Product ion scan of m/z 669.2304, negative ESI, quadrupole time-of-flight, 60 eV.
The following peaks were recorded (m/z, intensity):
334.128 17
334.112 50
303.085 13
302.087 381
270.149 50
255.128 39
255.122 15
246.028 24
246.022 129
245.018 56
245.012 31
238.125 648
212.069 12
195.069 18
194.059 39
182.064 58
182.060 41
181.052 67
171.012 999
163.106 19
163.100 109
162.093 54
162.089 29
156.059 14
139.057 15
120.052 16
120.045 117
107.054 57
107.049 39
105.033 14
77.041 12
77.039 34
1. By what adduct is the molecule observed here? [2M-H]-
2. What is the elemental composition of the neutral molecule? C17H21NO4S
3. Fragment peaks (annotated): 334.112 C17H20NO4S-; 246.022 C12H8NO3S-; 182.064 C9H12NOS-; 171.012 C7H7O3S-; 163.100 C10H13NO-; 162.093 C10H12NO-; 120.045 C7H6NO-; 107.049 C7H7O-
4. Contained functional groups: phenol, methoxy, aniline nitrogen, sulfonamide, benzene ring
5. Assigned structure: COc1ccccc1S(=O)(=O)N(CC(C)C)c1cccc(O)c1
